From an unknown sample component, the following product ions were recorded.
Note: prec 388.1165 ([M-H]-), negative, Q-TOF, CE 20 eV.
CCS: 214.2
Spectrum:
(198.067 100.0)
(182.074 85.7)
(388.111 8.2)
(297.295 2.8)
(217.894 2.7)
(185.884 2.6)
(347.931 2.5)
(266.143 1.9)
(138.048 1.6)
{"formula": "C19H15N7O3", "smiles": "Cc1ccc(-c2ncc[nH]2)cc1NC(=O)c1cn(-c2cccc([N+](=O)[O-])c2)nn1"}
